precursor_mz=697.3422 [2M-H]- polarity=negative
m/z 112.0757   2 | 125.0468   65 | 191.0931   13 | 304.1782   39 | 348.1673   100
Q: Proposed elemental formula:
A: C16H23N5O4
Q: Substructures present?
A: carboxylic acid, amide, piperidine, imidazole
Q: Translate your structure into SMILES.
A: CC1(C)CC1(C(=O)O)C(=O)N1CCC(n2cnc(C(N)=O)c2N)CC1
Q: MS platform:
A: Bruker timsTOF Pro 2
Q: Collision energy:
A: stepped 20/40/60 eV
Q: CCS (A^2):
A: 270.5
